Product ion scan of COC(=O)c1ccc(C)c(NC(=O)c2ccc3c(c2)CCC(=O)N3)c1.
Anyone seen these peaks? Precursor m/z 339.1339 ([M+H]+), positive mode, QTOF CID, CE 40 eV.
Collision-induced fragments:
118.0654: 5
146.0607: 8
174.0557: 100
236.1068: 3
307.1084: 9
